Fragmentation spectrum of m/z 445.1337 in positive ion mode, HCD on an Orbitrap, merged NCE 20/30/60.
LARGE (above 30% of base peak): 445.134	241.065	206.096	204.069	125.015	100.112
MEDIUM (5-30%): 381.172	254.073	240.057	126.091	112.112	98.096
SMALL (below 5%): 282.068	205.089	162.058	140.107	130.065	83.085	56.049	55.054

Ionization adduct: [M+H]+
What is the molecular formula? C23H25ClN2O3S
Structure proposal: c1ccc2c(S(=O)(=O)CC(=O)N3CCC(C)CC3)cn(Cc3ccccc3Cl)c2c1
